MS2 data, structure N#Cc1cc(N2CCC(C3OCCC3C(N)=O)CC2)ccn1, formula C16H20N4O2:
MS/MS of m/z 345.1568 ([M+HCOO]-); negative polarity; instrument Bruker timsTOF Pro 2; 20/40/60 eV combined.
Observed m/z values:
#MZ | INTENSITY
299.1507 | 100
281.1404 | 2
269.1416 | 4
256.1449 | 27
226.1350 | 12
118.0406 | 55
